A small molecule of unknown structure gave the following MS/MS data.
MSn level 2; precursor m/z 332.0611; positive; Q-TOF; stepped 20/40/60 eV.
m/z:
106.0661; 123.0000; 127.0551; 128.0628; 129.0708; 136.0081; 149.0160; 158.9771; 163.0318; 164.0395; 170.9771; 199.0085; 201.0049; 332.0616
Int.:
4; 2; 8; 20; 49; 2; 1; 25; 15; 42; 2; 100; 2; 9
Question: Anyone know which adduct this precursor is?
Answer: [M+H-NH3]+
Question: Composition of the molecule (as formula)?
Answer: C18H18Cl2N2O
Question: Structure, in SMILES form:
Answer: C1CC(C(=O)Nc2ccc(CN)cc2)(c2c(Cl)cccc2Cl)C1
